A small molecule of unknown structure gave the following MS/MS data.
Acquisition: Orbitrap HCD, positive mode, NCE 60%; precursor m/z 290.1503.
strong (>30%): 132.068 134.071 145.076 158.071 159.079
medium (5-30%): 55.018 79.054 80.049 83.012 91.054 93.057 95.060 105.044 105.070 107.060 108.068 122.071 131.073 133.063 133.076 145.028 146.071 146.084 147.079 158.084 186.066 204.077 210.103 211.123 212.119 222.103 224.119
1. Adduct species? [M+H]+
2. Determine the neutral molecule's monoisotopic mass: 289.1426
3. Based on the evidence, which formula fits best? C15H19N3O3
4. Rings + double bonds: 8
5. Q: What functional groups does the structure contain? methoxy; aniline nitrogen; nitro; pyridine; pyrrolidine
6. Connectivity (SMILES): C12C3CC(CC3CN1c1ncc(C)cc1[N+](=O)[O-])C2OC
